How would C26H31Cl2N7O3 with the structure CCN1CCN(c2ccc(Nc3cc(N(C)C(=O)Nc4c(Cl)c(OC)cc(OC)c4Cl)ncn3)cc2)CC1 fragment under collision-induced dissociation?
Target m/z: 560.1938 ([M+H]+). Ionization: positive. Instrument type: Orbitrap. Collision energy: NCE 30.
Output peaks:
311.1987 | 80
313.2143 | 999
339.1934 | 72
